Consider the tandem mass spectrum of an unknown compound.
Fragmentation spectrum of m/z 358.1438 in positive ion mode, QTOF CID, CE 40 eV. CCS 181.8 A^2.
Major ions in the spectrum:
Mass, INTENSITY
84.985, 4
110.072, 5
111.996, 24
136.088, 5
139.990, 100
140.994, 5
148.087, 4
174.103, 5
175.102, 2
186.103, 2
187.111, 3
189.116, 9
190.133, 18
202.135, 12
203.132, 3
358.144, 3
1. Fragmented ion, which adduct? [M+H]+
2. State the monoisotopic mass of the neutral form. 357.1356
3. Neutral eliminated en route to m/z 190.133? C7H5ClN2O
4. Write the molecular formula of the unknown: C18H20ClN5O
5. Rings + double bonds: 11
6. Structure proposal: O=C(c1ccncc1Cl)N1CC(c2nc(C3CC3)n[nH]2)C(C2CC2)C1
